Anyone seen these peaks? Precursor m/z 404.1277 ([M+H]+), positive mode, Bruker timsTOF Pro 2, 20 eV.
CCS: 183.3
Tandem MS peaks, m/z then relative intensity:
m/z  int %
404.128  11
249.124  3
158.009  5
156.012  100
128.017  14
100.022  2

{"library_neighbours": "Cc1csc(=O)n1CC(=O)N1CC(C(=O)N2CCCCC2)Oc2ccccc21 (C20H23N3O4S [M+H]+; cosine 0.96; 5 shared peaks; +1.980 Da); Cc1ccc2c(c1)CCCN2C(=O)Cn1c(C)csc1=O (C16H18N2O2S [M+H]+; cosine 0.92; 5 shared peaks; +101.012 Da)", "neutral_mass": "403.1202", "candidate_formulas": "C19H21N3O5S (+0.6 ppm), C11H21Cl2F2N9O (-2.5 ppm), C13H22N7O4PS (+3.1 ppm), C13H23F2N3O7S (-5.1 ppm), C10H20F2N7O6P (+5.8 ppm); 158 CHNOPSFCl formulas within 10 ppm", "formula": "C19H21N3O5S", "fragments": "156.012 C6H6NO2S+; 128.017 C5H6NOS+", "smiles": "Cc1csc(=O)n1CC(=O)N1CC(C(=O)N2CCOCC2)Oc2ccccc21"}
